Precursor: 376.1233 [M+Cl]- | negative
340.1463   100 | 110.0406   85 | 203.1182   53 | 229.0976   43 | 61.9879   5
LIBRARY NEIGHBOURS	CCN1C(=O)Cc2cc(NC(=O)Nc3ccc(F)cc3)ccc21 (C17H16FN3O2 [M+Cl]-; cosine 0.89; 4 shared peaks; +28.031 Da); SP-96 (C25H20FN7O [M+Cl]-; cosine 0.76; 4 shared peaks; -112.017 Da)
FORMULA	C19H20FN3O2
NEUTRAL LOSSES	ClH (hydrogen chloride) to 340.1463
SMILES	CCC(=O)N1CCc2ccc(NC(=O)Nc3ccccc3F)cc2C1
INSTRUMENT	Orbitrap ID-X
COLLISION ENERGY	NCE 20
